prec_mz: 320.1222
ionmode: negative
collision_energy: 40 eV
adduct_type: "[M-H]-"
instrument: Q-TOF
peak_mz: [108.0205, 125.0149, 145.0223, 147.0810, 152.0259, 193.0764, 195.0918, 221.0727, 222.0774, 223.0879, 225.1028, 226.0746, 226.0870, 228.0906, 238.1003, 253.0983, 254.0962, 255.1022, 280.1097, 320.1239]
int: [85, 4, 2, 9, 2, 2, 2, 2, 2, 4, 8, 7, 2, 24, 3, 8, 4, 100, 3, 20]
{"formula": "C16H17F2N3O2", "smiles": "O=C(Nc1cnn(CC(F)F)c1)c1cccc(C2CCOC2)c1", "name": "N-[1-(2,2-difluoroethyl)-1H-pyrazol-4-yl]-3-(oxolan-3-yl)benzamide"}
